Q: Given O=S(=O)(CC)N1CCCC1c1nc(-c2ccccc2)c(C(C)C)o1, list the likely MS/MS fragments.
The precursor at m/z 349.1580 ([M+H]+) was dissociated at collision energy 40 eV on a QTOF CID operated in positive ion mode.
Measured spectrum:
- 70.065 41 C4H8N+
- 81.034 11
- 91.054 23
- 98.060 11
- 104.050 8 C7H6N+
- 119.049 11 C8H7O+
- 128.062 18
- 143.086 31
- 160.112 61 C11H14N+
- 162.058 47 C6H12NO2S+
- 170.096 10 C12H12N+
- 188.107 43 C12H14NO+
- 198.091 10 C13H12NO+
- 201.115 9 C13H15NO+
- 212.107 80 C14H14NO+
- 214.120 8
- 227.131 45 C15H17NO+
- 228.137 38 C15H18NO+
- 240.138 100 C16H18NO+
- 349.157 28 C18H25N2O3S+
